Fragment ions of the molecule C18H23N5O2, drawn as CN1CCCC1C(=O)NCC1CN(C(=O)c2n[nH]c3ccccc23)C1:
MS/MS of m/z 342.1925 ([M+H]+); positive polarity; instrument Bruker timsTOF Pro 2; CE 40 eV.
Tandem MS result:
82.0651 5 C5H8N+
84.0810 100 C5H10N+
98.0600 2 C5H8NO+
116.0708 3
145.0404 22 C8H5N2O+
214.0981 6 C12H12N3O+
259.1202 3 C13H15N4O2+
CCS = 175.8
